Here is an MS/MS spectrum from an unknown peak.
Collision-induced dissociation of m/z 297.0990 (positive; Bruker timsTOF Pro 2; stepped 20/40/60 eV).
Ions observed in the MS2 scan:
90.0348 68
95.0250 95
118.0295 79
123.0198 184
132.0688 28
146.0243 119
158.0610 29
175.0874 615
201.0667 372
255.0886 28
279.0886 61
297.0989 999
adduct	[M+H]+
precursor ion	C15H13N4O3+
fragments	279.0886 C15H11N4O2+; 201.0667 C11H9N2O2+; 175.0874 C10H11N2O+; 123.0198 C5H3N2O2+; 118.0295 C7H4NO+; 95.0250 C4H3N2O+; 90.0348 C6H4N+
formula	C15H12N4O3
smiles	Cc1cnc(-c2cccc(NC(=O)c3ccc(=O)[nH]n3)c2)o1
